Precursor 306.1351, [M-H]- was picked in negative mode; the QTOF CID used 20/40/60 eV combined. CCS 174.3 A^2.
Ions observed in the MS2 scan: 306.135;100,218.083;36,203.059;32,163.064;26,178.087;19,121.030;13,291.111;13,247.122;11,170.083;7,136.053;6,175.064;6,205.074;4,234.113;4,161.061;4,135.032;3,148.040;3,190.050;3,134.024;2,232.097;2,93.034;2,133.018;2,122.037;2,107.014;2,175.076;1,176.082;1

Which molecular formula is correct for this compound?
C16H21NO5
Proposed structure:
CCN(Cc1ccc(OC)c(OC)c1)C(=O)C1CC1C(=O)O
